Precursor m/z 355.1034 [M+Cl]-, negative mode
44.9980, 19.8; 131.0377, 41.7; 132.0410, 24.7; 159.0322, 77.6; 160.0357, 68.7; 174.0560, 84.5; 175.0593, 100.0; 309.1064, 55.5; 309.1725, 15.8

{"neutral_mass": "320.1336", "formula": "C17H18F2N2O2", "fragments": "174.0560 C10H8NO2-", "smiles": "COC(CNC(=O)NCc1ccc(F)cc1)c1cccc(F)c1", "instrument": "Orbitrap ID-X, MSn scans merged into one pseudo-MS2", "collision_energy": "merged NCE 15/20/40/60"}
